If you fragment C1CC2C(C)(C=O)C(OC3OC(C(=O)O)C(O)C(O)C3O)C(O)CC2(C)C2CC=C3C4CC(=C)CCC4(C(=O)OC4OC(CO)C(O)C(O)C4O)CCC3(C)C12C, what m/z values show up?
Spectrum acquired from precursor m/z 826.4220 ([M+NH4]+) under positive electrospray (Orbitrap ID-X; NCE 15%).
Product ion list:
dominant (over 30%) | 471.3109 / 453.3010 / 425.3059 / 407.2945 / 397.2741
intermediate (5 to 30%) | 435.2881 / 180.0873
